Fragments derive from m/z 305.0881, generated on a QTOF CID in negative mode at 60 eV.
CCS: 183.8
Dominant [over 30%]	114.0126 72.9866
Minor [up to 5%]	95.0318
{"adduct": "[M-H]-", "neutral_mass": "306.0951", "formula": "C14H15FN4OS", "groups": "urea; benzene ring; aryl fluoride", "smiles": "Cc1nnc(NC(=O)NC2(c3ccc(F)cc3)CCC2)s1"}
